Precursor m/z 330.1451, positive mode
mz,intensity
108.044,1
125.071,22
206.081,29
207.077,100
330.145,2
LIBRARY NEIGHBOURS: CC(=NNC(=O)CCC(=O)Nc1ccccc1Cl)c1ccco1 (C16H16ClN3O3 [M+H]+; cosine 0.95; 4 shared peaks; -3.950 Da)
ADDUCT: [M+H]+
NEUTRAL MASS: 329.1376
CANDIDATE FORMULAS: C17H19N3O4 (+0.8 ppm), C10H19N9O2S (-1.3 ppm), C15H21F2N3OS (+1.5 ppm), C13H23F3NO3P (+3.2 ppm), C16H24ClNO4 (-4.7 ppm); 24 CHNOPSFCl formulas within 5 ppm
FORMULA: C17H19N3O4
SMILES: COc1ccc(NC(=O)CCC(=O)NN=Cc2ccc(C)o2)cc1
INSTRUMENT: Orbitrap ID-X
COLLISION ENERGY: NCE 15%
